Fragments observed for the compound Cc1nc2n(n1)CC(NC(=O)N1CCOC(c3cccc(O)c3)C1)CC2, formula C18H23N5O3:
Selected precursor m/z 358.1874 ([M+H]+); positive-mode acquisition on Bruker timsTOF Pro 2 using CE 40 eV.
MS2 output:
strong (>30%): 179.094
medium (5-30%): 136.088
Collision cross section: 183.6
